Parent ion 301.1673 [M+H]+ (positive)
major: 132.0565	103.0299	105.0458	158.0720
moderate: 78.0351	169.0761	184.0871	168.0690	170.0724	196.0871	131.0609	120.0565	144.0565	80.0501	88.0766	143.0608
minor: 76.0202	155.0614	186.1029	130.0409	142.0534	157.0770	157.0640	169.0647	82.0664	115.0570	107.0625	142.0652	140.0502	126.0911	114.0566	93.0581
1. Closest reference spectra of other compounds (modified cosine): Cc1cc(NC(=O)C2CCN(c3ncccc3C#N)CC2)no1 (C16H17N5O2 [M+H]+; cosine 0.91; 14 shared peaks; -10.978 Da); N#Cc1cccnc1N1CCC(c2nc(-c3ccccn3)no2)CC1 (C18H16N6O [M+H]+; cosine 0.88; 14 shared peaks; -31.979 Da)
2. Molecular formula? C16H20N4O2
3. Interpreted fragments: 158.0720 C9H8N3+, 132.0565 C7H6N3+, 105.0458 C6H5N2+, 103.0299 C6H3N2+, 78.0351 C5H4N+
4. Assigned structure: C1COCCN1C(=O)C1CCN(c2ncccc2C#N)CC1
5. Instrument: Bruker timsTOF Pro 2
6. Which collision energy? 60 eV
